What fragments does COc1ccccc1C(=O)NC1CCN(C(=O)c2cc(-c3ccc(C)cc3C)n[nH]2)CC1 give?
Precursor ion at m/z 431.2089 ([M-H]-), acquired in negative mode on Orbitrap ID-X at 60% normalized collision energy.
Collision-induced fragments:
S above 30% of base peak: m/z 93.034	41.998
M 5-30%: m/z 190.086	136.040	118.029	54.034
W below 5%: m/z 162.055	135.044	280.145	149.060	431.208
